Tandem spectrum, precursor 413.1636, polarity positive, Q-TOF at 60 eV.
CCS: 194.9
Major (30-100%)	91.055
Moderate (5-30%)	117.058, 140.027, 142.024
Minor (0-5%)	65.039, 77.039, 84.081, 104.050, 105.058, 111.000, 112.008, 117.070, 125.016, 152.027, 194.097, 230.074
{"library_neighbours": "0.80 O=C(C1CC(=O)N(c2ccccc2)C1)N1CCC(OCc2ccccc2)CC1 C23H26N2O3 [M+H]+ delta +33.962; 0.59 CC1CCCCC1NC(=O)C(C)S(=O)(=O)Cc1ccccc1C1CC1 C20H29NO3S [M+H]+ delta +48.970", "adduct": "[M+H]+", "formula": "C23H25ClN2O3", "diagnostic_ions": "91.055 = benzyl/tropylium, 84.081 = tetrahydropyridinium (piperidine type)", "smiles": "O=C(C1CC(=O)N(c2cccc(Cl)c2)C1)N1CCC(OCc2ccccc2)CC1"}
